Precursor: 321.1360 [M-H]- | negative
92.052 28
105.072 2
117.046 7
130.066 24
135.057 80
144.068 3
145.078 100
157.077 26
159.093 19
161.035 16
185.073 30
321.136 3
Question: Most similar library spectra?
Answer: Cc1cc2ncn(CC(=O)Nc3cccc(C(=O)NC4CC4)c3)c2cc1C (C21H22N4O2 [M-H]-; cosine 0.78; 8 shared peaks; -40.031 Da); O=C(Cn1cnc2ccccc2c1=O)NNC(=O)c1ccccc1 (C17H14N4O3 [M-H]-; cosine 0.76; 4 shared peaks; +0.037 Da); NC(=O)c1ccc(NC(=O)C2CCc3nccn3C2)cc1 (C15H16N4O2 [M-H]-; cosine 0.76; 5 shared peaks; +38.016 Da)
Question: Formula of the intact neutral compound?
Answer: C18H18N4O2
Question: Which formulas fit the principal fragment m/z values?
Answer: 185.073 C11H9N2O-, 145.078 C9H9N2-, 135.057 C7H7N2O-
Question: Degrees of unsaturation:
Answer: 12
Question: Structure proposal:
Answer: Cc1cc2ncn(CC(=O)Nc3ccc(C(N)=O)cc3)c2cc1C
Question: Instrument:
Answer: Bruker timsTOF Pro 2
Question: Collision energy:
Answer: 40 eV
Question: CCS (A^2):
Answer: 186.4
